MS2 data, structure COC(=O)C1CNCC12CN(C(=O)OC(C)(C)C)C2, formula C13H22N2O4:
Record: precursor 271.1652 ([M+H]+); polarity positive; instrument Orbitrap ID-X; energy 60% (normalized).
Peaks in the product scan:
[154.086, 123](C8H12NO2+) [125.060, 76](C7H9O2+) [124.076, 69](C7H10NO+) [122.060, 343](C7H8NO+) [113.060, 91](C6H9O2+) [110.060, 621](C6H8NO+) [108.044, 99](C6H6NO+) [96.044, 471](C5H6NO+) [94.065, 1000](C6H8N+) [82.065, 738](C5H8N+) [80.049, 188](C5H6N+) [68.049, 189](C4H6N+) [67.054, 210](C5H7+) [57.070, 210](C4H9+) [44.049, 945](C2H6N+) [42.034, 68](C2H4N+)
